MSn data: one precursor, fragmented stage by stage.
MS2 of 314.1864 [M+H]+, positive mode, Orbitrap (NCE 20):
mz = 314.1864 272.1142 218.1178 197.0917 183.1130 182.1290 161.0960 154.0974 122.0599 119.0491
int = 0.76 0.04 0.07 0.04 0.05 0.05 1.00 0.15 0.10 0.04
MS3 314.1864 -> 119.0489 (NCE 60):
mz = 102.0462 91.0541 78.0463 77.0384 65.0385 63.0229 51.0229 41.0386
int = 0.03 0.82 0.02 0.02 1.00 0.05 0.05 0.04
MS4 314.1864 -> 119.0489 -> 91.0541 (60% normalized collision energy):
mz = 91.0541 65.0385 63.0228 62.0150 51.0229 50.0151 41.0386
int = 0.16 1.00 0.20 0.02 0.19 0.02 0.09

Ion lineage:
C18H24N3O2+ -(C10H17N3O)-> C8H7O+ -(CO)-> C7H7+
Formula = C18H23N3O2
Smiles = c1cccc2c1OC(C)(C)CC2NC(=O)Cc1c(C)n[nH]c1C
